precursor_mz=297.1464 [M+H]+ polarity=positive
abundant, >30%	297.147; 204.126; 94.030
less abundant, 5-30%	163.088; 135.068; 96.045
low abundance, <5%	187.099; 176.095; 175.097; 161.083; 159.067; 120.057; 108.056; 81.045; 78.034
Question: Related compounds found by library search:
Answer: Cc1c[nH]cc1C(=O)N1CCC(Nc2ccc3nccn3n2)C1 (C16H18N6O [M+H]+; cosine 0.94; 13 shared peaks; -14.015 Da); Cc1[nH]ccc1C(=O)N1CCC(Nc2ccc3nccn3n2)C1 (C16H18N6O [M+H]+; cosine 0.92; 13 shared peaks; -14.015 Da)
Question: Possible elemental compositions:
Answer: C15H16N6O (+1.9 ppm), C10H22FN4O3P (-7.5 ppm), C11H22ClFN4O2 (-8.1 ppm); 31 CHNOPSFCl formulas within 10 ppm
Question: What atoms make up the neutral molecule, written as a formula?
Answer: C15H16N6O
Question: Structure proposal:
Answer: O=C(c1cc[nH]c1)N1CCC(Nc2ccc3nccn3n2)C1
Question: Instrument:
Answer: Bruker timsTOF Pro 2
Question: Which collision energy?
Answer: stepped 20/40/60 eV
Question: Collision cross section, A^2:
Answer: 172.9
